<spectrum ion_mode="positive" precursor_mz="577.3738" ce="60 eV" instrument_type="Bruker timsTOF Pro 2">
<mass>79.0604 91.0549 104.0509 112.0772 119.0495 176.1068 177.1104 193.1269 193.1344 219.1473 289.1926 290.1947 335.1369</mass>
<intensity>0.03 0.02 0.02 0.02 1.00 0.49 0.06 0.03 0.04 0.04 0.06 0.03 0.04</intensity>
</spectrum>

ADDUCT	[2M+H]+
FORMULA	C17H24N2O2
PRECURSOR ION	C34H49N4O4+
FRAGMENTS	289.1926 C17H25N2O2+, 219.1473 C13H19N2O+, 193.1344 C11H17N2O+, 176.1068 C11H14NO+, 119.0495 C8H7O+
SMILES	CCCNC(=O)c1cccc(CNC2CC3CCC2O3)c1
NAME	3-[({7-oxabicyclo[2.2.1]heptan-2-yl}amino)methyl]-N-propylbenzamide
